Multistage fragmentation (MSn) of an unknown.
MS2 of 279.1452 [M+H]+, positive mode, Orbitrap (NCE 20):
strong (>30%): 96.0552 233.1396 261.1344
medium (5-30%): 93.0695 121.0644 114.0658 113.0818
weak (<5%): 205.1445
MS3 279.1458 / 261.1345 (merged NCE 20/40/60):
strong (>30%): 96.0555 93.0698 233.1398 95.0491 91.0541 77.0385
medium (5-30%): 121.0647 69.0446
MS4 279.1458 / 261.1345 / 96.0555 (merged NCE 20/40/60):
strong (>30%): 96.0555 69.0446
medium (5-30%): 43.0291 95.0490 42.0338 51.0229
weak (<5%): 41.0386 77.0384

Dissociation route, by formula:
C13H19N4O3+, minus H2O gives C13H17N4O2+, minus C9H11NO2 gives C4H6N3+
Which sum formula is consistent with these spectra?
C13H18N4O3
Structure, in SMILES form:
Cn1ncc(CNC(=O)C2(C(=O)O)CC3(CCC3)C2)n1
